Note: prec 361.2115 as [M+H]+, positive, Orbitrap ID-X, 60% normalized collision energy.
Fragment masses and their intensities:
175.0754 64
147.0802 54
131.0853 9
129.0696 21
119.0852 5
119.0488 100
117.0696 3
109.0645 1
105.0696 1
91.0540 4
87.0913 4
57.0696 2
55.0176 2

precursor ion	C20H29N2O4+
fragments	175.0754 C11H11O2+, 147.0802 C10H11O+, 131.0853 C10H11+, 129.0696 C10H9+, 119.0852 C9H11+, 119.0488 C8H7O+, 91.0540 C7H7+, 87.0913 C4H11N2+
formula	C20H28N2O4
smiles	Cc1ccc(C(=O)CCC(=O)N2CCN(C(=O)OC(C)(C)C)CC2)cc1
